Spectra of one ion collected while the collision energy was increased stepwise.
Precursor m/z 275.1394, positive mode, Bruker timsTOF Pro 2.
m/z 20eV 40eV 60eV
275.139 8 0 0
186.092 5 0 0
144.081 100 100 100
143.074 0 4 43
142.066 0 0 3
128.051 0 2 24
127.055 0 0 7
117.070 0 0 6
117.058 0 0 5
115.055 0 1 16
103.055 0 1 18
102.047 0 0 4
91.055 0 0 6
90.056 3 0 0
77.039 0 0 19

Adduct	[M+H]+
Formula	C15H18N2O3
Smiles	Cn1cc(CCC(=O)NCCC(=O)O)c2ccccc21
